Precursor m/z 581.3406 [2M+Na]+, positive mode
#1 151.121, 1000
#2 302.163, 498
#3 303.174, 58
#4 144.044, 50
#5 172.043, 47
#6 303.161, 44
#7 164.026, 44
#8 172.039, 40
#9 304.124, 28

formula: C15H22FN3O
fragments: 151.121 C7H16N2Na+; 144.044 C9H6NO+
rdbe: 6
smiles: C1(N(C)C(=O)NCc2ccccc2F)CCN(C)CC1
instrument: Bruker timsTOF Pro 2
collision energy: 60 eV
ccs: 233.1
